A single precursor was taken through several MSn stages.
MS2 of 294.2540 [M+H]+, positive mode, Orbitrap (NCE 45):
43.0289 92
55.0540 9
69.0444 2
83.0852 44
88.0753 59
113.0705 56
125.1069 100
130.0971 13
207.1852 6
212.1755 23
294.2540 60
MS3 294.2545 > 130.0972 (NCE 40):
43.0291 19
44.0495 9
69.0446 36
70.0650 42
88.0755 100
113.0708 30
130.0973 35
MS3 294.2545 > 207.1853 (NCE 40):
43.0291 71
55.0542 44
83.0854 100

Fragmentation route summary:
C17H32N3O+ -(C12H20)-> C5H12N3O+
C17H32N3O+ -(C4H9NO)-> C13H23N2+
{"formula": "C17H31N3O", "smiles": "C1CCC(N=C(NC2CCCCC2)N2CCOCC2)CC1"}
